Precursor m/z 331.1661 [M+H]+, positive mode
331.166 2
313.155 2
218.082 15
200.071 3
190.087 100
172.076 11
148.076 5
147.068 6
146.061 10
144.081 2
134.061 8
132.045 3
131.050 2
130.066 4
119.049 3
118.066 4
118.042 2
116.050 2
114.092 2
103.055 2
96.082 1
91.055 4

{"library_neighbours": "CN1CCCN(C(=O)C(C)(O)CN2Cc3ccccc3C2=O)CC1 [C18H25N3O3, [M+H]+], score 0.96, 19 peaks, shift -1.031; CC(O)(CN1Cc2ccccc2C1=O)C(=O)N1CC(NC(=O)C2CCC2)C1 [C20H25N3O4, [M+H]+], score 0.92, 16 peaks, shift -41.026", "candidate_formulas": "C18H28ClFS (+1.2 ppm), C19H18N6 (-1.4 ppm), C18H22N2O4 (+2.6 ppm), C15H26ClF3O2 (+4.5 ppm); 48 CHNOPSFCl formulas within 10 ppm", "formula": "C18H22N2O4", "fragments": "218.082 C12H12NO3+, 190.087 C11H12NO2+, 172.076 C11H10NO+, 148.076 C9H10NO+, 147.068 C9H9NO+, 146.061 C9H8NO+, 134.061 C8H8NO+, 91.055 C7H7+", "groups": "amide, lactam, alcohol, benzene ring", "smiles": "CC(O)(CN1Cc2ccccc2C1=O)C(=O)N1CC(O)(C2CC2)C1", "instrument": "Bruker timsTOF Pro 2", "collision_energy": "20/40/60 eV combined", "ccs": "178.3"}
